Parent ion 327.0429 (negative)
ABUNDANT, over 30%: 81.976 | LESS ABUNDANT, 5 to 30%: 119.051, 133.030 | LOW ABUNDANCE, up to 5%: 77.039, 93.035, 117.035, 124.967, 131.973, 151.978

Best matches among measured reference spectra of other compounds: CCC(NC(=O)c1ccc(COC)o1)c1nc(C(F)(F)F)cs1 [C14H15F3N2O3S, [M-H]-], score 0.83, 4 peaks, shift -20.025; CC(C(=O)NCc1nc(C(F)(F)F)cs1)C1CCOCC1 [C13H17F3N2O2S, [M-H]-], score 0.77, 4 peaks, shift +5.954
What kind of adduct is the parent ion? [M-H]-
Formula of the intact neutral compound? C14H11F3N2O2S
Output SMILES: c1cccc2c1C(C(=O)NCc1nc(C(F)(F)F)cs1)CO2
Which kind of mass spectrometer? Bruker timsTOF Pro 2
Which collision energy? 60 eV
Collision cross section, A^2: 170.0
